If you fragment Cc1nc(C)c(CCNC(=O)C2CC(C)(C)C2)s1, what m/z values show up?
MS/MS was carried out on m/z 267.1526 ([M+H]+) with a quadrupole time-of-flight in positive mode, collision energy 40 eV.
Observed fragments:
# dominant [> 30 %]
140.053 [C7H10NS+]
# intermediate [5–30 %]
99.027 127.045 [C6H9NS+] 157.080 [C7H13N2S+]
# minor [≤ 5 %]
65.039 [C5H5+] 83.086 [C6H11+] 116.053 126.038 [C6H8NS+] 211.090 [C10H15N2OS+]
Ion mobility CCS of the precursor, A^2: 164.4
